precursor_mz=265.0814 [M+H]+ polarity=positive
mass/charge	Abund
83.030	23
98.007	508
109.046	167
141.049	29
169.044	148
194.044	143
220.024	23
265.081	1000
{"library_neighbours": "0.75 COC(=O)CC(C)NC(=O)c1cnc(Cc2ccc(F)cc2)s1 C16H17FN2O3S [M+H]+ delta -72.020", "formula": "C13H13FN2OS", "diagnostic_ions": "109.046 = fluorobenzyl", "groups": "amide, benzene ring, thiazole, aryl fluoride", "name": "N-ethyl-2-[(4-fluorophenyl)methyl]-1,3-thiazole-5-carboxamide", "smiles": "CCNC(=O)c1cnc(Cc2ccc(F)cc2)s1", "instrument": "Bruker timsTOF Pro 2", "collision_energy": "20/40/60 eV combined", "ccs": "162.7"}
